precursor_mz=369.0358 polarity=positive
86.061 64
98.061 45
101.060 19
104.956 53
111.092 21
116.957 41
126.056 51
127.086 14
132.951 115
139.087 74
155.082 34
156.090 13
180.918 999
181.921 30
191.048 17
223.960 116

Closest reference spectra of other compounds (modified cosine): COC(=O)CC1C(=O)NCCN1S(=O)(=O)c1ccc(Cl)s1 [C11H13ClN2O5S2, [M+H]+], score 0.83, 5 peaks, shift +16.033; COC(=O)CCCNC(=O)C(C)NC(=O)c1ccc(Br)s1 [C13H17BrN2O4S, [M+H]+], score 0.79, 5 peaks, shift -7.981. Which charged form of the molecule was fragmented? [M+H]+. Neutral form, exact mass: 368.0267. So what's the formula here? C12H17ClN2O5S2. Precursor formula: C12H18ClN2O5S2+. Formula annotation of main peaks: 223.960 C6H7ClNO2S2+; 180.918 C4H2ClO2S2+; 155.082 C7H11N2O2+; 139.087 C7H11N2O+; 126.056 C6H8NO2+; 98.061 C5H8NO+; 86.061 C4H8NO+. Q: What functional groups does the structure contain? ester; amide; methoxy; sulfonamide; thiophene; aryl chloride. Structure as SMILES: COC(=O)CCCNC(=O)CN(C)S(=O)(=O)c1ccc(Cl)s1. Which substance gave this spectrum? methyl 4-[2-(N-methyl-5-chlorothiophene-2-sulfonamido)acetamido]butanoate. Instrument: Bruker timsTOF Pro 2. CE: 40 eV. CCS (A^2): 252.8.
